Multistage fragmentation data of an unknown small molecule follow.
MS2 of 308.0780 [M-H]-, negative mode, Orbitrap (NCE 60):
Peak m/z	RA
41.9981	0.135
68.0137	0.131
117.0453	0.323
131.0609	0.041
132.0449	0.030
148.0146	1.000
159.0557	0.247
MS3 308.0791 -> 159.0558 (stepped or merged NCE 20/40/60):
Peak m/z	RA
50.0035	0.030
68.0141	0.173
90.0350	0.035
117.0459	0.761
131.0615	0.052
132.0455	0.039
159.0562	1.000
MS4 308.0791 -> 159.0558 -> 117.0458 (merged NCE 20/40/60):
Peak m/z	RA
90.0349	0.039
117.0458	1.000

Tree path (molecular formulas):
C15H10N5O3- -(C6H3N3O2)-> C9H7N2O- -(C2H2O)-> C7H5N2-
Question: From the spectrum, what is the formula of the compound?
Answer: C15H11N5O3
Question: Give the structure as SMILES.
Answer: NC(=O)c1nccnc1C(=O)Nc1cccc(-c2ncco2)c1
